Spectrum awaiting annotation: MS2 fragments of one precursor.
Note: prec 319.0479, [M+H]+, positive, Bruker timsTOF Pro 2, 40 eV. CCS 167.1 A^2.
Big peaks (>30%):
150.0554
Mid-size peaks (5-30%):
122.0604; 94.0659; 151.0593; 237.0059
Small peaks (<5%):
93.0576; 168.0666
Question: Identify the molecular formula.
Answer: C11H9F3N4O2S
Question: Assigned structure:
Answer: O=C(Nc1nnc(C(F)(F)F)s1)c1coc(CC2CC2)n1
